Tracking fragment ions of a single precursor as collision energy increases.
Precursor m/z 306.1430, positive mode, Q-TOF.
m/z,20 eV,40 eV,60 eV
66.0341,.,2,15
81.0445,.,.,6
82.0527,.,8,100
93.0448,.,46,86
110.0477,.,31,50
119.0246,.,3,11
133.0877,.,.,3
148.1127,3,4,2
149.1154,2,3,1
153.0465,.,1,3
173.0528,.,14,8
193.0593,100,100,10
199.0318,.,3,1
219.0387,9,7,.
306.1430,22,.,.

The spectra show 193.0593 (C7H8F3N2O+) as the strongest signal at low energy, with 82.0527 (C4H6N2+) taking its place at high energy.
Determine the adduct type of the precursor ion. [M+H]+. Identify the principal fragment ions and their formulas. 193.0593 C7H8F3N2O+; 110.0477 C5H6N2O+; 93.0448 C5H5N2+; 82.0527 C4H6N2+; 66.0341 C4H4N+. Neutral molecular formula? C13H18F3N3O2. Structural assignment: CCC(CC)NC(=O)Nc1ccnc(OCC(F)(F)F)c1.
